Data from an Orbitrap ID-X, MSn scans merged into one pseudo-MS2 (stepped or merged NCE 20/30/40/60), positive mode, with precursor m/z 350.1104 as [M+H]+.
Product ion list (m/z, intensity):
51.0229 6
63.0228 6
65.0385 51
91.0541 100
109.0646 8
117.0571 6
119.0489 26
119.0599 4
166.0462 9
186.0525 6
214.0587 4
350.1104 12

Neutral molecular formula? C17H14F3N3O2. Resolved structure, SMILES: Cc1cccc(C(=O)N2N=C(c3ccncc3)CC2(O)C(F)(F)F)c1.
